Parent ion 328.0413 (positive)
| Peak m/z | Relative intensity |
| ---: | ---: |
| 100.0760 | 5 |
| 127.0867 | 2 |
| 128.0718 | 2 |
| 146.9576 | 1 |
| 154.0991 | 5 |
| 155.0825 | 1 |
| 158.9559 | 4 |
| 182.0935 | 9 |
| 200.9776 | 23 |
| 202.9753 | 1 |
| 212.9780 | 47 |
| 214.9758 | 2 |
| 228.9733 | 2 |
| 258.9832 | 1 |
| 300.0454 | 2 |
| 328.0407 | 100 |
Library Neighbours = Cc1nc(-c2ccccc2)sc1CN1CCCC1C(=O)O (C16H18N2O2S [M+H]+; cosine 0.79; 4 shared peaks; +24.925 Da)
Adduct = [M+H]+
Formula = C11H14BrN5O2
Fragments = 212.9780 C6H6BrN4+; 200.9776 C5H6BrN4+; 182.0935 C8H12N3O2+; 158.9559 C4H4BrN2+; 154.0991 C7H12N3O+; 100.0760 C5H10NO+
Smiles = CC1CNCC(c2nc(Cn3cc(Br)cn3)no2)O1
Instrument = Bruker timsTOF Pro 2
Collision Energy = 20 eV
Ccs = 165.0
